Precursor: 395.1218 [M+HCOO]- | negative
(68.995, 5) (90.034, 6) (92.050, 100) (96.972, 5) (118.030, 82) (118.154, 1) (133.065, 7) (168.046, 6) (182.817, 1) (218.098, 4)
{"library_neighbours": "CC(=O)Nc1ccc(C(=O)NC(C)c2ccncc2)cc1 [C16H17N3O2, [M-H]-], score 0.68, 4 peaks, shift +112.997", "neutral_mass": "350.1242", "formula": "C18H17F3N2O2", "precursor_ion": "C19H18F3N2O4-", "smiles": "c1cc(CC(=O)N2CC(O)CC2c2ccccc2C(F)(F)F)ccn1", "name": "1-{4-hydroxy-2-[2-(trifluoromethyl)phenyl]pyrrolidin-1-yl}-2-(pyridin-4-yl)ethan-1-one", "instrument": "Bruker timsTOF Pro 2", "collision_energy": "60 eV", "ccs": "185.5"}
